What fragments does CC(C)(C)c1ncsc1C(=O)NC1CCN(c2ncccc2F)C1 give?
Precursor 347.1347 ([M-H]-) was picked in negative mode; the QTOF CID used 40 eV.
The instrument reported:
98.020	64
113.043	999
140.054	191	C7H10NS-
Ion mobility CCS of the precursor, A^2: 187.2
